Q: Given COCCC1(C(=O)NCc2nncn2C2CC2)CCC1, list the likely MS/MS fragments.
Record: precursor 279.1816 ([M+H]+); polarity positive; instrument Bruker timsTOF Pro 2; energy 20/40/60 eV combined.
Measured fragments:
```
77.039  83 C6H5+
79.055  416 C6H7+
81.070  1000 C6H9+
83.086  97 C6H11+
110.072  31 C5H8N3+
113.096  577 C7H13O+
122.072  110 C6H8N3+
124.087  78 C6H10N3+
139.098  25 C6H11N4+
141.091  637 C8H13O2+
153.114  305 C7H13N4+
247.156  130 C13H19N4O+
261.171  38 C14H21N4O+
279.182  697 C14H23N4O2+
```
CCS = 163.4
